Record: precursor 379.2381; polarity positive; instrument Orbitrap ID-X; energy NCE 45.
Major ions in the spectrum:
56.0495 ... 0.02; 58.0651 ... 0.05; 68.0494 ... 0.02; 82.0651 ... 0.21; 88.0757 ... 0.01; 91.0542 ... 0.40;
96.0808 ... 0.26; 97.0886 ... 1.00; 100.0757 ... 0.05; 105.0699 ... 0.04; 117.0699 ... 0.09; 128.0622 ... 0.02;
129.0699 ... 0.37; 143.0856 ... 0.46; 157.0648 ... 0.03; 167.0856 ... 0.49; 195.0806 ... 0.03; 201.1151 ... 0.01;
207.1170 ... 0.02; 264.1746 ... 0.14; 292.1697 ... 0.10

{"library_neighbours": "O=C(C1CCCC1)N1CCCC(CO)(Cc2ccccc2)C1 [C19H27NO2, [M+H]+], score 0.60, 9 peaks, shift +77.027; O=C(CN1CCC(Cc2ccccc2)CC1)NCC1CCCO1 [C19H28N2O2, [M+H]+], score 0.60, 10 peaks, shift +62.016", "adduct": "[M+H]+", "candidate_formulas": "C24H30N2O2 (+0.3 ppm), C17H30N8S (-1.6 ppm), C16H34N4O4S (+2.0 ppm), C19H33F3N2S (-2.2 ppm), C18H36Cl2N4 (-2.3 ppm); 18 CHNOPSFCl formulas within 5 ppm", "formula": "C24H30N2O2", "precursor_ion": "C24H31N2O2+", "class": "Benzenoids > Benzene and substituted derivatives > Diphenylmethanes", "smiles": "CCN1CC(CCN2CCOCC2)C(c2ccccc2)(c2ccccc2)C1=O", "name": "doxapram"}
